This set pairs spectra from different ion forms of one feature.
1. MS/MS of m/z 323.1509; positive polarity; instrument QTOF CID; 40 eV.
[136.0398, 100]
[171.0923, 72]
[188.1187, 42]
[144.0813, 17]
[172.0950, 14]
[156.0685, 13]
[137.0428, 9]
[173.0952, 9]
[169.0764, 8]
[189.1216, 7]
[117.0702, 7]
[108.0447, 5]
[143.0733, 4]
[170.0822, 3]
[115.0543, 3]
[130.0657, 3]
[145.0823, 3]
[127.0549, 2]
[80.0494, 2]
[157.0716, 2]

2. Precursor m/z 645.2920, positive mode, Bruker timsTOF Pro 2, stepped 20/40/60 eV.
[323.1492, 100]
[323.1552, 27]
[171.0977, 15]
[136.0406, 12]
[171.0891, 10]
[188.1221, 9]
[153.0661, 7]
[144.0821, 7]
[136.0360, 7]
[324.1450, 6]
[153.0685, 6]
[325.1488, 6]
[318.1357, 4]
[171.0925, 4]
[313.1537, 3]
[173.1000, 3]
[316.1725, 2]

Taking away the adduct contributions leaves 322.1436 from 323.1509 as [M+H]+, 322.1424 from 645.2920 as [2M+H]+.
What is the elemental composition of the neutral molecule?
C18H18N4O2
Assign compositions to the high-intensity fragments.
from the [2M+H]+ precursor, 323.1492 C18H19N4O2+, 171.0925 C11H11N2+, 153.0661 C7H9N2O2+, 136.0406 C7H6NO2+
State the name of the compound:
N-{1-[3-(1H-imidazol-1-yl)phenyl]ethyl}-6-methyl-2-oxo-1,2-dihydropyridine-3-carboxamide
2D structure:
c1cc(C(=O)NC(C)c2cccc(-n3ccnc3)c2)c(=O)[nH]c1C
